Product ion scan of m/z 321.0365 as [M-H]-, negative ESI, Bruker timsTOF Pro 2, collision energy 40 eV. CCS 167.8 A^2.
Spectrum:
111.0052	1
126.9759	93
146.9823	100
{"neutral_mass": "322.0433", "candidate_formulas": "C14H9ClF2N4O (+1.5 ppm), C10H15Cl2F3N2O2 (-7.7 ppm), C11H13ClF2N4OS (-9.0 ppm); 102 CHNOPSFCl formulas within 10 ppm", "formula": "C14H9ClF2N4O", "fragments": "146.9823 C6H2ClF2-; 126.9759 C6HClF-", "smiles": "Cn1[nH]cc2c(=NC(=O)c3cc(F)c(Cl)cc3F)ccnc1-2", "name": "4-chloro-2,5-difluoro-N-{1-methyl-1H,2H,4H-pyrazolo[3,4-b]pyridin-4-ylidene}benzamide"}
